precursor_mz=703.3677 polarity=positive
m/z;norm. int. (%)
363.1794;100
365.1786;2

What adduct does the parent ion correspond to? [2M+Na]+. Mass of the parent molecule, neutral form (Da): 340.1899. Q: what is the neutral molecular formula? C19H24N4O2. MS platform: Bruker timsTOF Pro 2. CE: 20 eV. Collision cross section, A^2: 257.0.
